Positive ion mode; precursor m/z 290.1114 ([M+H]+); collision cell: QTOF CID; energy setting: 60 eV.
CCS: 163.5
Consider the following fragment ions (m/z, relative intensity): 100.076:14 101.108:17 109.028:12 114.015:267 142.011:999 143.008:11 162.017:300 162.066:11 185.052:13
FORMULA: C12H14F3N3O2
GROUPS: amide; lactam; piperazine; trifluoromethyl
SMILES: CC1(C)C(=O)NCCN1C(=O)c1c[nH]c(C(F)(F)F)c1
